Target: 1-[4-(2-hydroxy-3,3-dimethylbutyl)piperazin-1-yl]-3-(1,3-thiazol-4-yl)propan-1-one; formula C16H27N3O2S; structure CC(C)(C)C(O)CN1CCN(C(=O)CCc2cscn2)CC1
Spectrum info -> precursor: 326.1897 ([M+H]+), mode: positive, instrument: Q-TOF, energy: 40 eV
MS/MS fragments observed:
209.0750 (28)
187.1805 (51)
140.0170 (1000)
113.1076 (24)
112.0217 (525)
99.0915 (44)
98.0061 (83)
85.0105 (41)
